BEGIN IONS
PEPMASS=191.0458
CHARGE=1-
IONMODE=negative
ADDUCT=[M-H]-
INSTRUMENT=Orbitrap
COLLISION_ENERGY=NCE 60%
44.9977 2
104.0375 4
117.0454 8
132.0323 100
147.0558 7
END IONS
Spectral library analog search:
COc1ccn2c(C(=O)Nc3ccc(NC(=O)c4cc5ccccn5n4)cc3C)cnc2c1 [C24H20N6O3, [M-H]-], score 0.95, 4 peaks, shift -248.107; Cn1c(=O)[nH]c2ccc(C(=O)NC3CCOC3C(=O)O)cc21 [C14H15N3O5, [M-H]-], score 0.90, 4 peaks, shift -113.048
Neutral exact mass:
192.0535
Formula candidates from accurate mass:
C7H10F2N2S (-1.0 ppm), C9H8N2O3 (-2.2 ppm)
Anyone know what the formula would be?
C9H8N2O3
Determine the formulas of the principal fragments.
147.0558 C8H7N2O-, 132.0323 C7H4N2O-, 117.0454 C7H5N2-
Annotated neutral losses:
CO2 (carbon dioxide) to 147.0558
Please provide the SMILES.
O=C(O)Cn1c(=O)[nH]c2ccccc21
